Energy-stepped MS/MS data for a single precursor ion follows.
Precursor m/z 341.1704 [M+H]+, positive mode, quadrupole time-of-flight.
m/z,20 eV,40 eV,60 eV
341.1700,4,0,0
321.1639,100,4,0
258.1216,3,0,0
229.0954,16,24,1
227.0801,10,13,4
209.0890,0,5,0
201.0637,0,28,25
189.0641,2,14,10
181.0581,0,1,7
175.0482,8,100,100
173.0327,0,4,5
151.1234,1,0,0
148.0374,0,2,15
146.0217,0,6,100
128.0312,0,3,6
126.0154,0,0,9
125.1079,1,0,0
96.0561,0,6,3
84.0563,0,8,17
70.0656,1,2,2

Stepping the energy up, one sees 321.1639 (C15H19F2N6+) lose its lead to 175.0482 (C7H6F3N2+).
fragments	321.1639 C15H19F2N6+, 229.0954 C11H12F3N2+, 227.0801 C11H10F3N2+, 201.0637 C9H8F3N2+, 189.0641 C8H8F3N2+, 175.0482 C7H6F3N2+, 148.0374 C6H5F3N+, 146.0217 C6H3F3N+
formula	C15H19F3N6
smiles	Cn1nncc1CNC1CCN(c2ccc(C(F)(F)F)cn2)CC1
name	N-[(1-methyl-1H-1,2,3-triazol-5-yl)methyl]-1-[5-(trifluoromethyl)pyridin-2-yl]piperidin-4-amine
